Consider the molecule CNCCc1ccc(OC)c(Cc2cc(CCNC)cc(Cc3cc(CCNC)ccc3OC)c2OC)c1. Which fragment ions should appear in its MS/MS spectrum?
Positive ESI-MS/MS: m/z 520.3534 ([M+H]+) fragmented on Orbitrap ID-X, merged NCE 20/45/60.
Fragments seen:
m_z 149.096; abundance 100; assignment C10H13O+ | m_z 93.057; abundance 92 | m_z 178.123; abundance 53; assignment C11H16NO+ | m_z 147.081; abundance 41; assignment C10H11O+ |
m_z 135.080; abundance 25; assignment C9H11O+ | m_z 94.060; abundance 25 | m_z 520.354; abundance 22; assignment C32H46N3O3+ | m_z 119.085; abundance 21; assignment C9H11+
